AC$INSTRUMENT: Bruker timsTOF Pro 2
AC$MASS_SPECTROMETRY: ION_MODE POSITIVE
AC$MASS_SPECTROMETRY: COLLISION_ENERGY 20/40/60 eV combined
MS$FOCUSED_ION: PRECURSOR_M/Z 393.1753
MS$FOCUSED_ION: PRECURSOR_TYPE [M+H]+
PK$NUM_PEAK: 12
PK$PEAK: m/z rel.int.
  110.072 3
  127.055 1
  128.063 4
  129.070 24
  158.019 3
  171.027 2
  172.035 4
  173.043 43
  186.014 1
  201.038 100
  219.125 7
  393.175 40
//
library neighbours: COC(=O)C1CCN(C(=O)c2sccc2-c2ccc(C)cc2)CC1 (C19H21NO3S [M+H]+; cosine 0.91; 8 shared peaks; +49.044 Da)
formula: C22H24N4OS
precursor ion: C22H25N4OS+
smiles: Cc1ccc(-c2ccsc2C(=O)N2CCC(N(C)c3cccnn3)CC2)cc1
